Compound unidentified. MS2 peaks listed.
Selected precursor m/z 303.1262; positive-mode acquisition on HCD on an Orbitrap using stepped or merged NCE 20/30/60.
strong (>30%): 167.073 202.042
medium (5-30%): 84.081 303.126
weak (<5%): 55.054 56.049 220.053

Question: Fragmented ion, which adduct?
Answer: [M+H]+
Question: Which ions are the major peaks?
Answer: 202.042 C12H9ClN+, 167.073 C12H9N+, 84.081 C5H10N+
Question: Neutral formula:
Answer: C17H19ClN2O
Question: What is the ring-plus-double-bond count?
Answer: 9
Question: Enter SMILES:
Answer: Clc1ccc(C(OC2CCNCC2)c2ccccn2)cc1
